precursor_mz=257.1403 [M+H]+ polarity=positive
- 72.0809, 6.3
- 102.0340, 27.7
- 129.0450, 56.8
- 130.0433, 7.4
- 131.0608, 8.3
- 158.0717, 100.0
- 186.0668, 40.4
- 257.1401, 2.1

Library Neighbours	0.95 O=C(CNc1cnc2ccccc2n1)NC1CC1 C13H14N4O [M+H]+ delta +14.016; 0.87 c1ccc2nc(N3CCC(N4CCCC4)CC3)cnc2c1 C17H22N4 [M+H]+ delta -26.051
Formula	C14H16N4O
Smiles	O=C(CNc1cnc2ccccc2n1)N1CCCC1
Name	1-(pyrrolidin-1-yl)-2-[(quinoxalin-2-yl)amino]ethan-1-one
Instrument	Bruker timsTOF Pro 2
Collision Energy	20/40/60 eV combined
Ccs	159.4
